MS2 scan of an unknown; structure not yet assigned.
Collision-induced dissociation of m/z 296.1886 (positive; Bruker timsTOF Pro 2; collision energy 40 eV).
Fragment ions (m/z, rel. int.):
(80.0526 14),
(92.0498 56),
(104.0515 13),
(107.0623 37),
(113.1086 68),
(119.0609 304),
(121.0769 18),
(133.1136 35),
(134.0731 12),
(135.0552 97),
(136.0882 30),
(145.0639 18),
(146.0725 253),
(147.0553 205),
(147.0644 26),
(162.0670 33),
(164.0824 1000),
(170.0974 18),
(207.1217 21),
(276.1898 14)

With [M+H]+ as the ion type, we get M = 296.1886 - 1.0073 = 295.1813.
10 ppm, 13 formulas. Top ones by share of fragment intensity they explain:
C16H26ClN3 -0.7 ppm, 36%
C14H22FN5O +1.6 ppm, 96%
C17H21N5 +5.5 ppm, 48%
C14H25N5S -5.9 ppm, 48%
C11H26FN5OS -9.8 ppm, 22%
Annotation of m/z 164.0824 as C8H10N3O+ requires C14H22FN5O; C17H21N5 cannot supply it.
Chosen: C14H22FN5O. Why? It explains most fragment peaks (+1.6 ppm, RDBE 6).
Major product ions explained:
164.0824 C8H10N3O+, loss of C6H13FN2
162.0670 C8H8N3O+, loss of C6H15FN2
147.0553 C8H7N2O+, loss of C6H16FN3
135.0552 C7H7N2O+, loss of C7H16FN3
133.1136 C6H14FN2+, loss of C8H9N3O
119.0609 C7H7N2+, loss of C7H16FN3O
113.1086 C6H13N2+, loss of C8H10FN3O
92.0498 C6H6N+, loss of C8H17FN4O
Record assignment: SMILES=CC1(F)CNCCN(C(=O)c2cn[nH]c2C2CCNC2)C1; formula=C14H22FN5O
